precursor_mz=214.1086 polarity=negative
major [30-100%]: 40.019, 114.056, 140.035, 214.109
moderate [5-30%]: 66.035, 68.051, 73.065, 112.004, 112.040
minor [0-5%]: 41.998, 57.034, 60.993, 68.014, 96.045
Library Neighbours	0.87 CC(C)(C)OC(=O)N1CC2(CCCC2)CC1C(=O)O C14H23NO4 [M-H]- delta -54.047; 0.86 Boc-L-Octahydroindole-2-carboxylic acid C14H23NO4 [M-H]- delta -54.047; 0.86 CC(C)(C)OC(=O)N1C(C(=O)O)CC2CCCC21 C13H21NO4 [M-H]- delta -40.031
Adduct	[M-H]-
Neutral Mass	215.1158
Formula	C10H17NO4
Fragments	140.035 C6H6NO3-; 114.056 C5H8NO2-; 40.019 C2H2N-
Diagnostic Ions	41.998 = cyanate
Class	Carboxylic acids and derivatives / Amino acids, peptides, and analogues
Name	N-Boc-D-proline
Smiles	CC(C)(C)OC(=O)N1CCCC1C(=O)O
Instrument	Orbitrap ID-X, MSn scans merged into one pseudo-MS2
Collision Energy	merged NCE 20/30/40/60
